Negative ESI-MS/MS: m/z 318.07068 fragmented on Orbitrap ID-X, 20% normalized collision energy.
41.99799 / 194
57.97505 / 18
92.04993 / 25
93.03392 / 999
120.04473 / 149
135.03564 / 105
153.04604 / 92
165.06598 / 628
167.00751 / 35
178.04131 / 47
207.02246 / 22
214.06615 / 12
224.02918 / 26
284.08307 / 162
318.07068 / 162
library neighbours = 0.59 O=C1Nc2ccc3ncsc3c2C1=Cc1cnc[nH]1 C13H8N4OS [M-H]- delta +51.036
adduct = [M-H]-
neutral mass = 319.0791
candidate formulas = C12H12F3N3O4 (-0.1 ppm), C11H23Cl2NO3S (+1.2 ppm), C15H14FN3O2S (-3.5 ppm), C8H19FN3O5PS (+3.9 ppm); 31 CHNOPSFCl formulas within 5 ppm
formula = C15H14FN3O2S
fragments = 167.00751 C7H4FN2S-; 165.06598 C8H9N2O2-; 120.04473 C7H6NO-; 93.03392 C6H5O-; 41.99799 CNO-
smiles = O=C(COc1ccccc1)NNC(=S)Nc1ccc(F)cc1
